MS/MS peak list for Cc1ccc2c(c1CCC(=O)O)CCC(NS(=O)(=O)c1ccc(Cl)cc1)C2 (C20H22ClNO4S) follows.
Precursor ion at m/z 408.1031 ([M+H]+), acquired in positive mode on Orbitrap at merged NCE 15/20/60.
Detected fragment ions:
high (> 30 %): 157.101 [C12H13+], 181.101 [C14H13+], 199.111 [C14H15O+], 217.122 [C14H17O2+]
mid (5–30 %): 67.054, 79.021, 155.085 [C12H11+], 173.117
